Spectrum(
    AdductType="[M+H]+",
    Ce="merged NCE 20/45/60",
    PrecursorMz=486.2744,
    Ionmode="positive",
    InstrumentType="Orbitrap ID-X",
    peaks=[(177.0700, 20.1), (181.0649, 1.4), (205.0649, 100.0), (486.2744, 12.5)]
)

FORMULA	C30H35N3O3
FRAGMENTS	205.0649 C15H9O+; 177.0700 C14H9+
SMILES	O=C(c1c2ccccc2cc2ccccc12)N1CCC(N2CCCC(C(=O)N3CCOCC3)C2)CC1
